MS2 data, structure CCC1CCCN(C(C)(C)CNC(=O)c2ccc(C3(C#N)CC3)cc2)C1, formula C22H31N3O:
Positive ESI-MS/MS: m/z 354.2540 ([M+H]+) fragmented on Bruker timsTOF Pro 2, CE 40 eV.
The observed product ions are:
{114.128, 10.0%} {115.055, 4.1%} {142.066, 3.9%} {170.061, 100.0%} {241.134, 4.4%}
CCS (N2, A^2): 200.5
